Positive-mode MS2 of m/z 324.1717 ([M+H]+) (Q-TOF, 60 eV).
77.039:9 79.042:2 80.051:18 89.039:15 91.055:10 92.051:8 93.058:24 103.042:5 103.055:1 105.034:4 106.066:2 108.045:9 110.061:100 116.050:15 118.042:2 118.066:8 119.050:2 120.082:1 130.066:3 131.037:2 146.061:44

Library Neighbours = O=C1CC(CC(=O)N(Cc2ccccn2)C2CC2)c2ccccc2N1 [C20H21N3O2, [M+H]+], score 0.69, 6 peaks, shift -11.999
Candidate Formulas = C13H27Cl2N5 (+0.2 ppm), C14H24F3N3S (+0.4 ppm), C10H23FN7O2P (+2.9 ppm), C19H21N3O2 (+3.2 ppm), C11H26ClN7S (-4.5 ppm); 27 CHNOPSFCl formulas within 10 ppm
Formula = C19H21N3O2
Precursor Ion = C19H22N3O2+
Fragments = 146.061 C9H8NO+; 116.050 C8H6N+; 110.061 C6H8NO+; 108.045 C6H6NO+; 93.058 C6H7N+; 91.055 C7H7+; 89.039 C7H5+; 80.051 C5H6N+
Smiles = C(c1ccc(C#N)c(OC)c1)N(C)C1CCOC1c1cccnc1
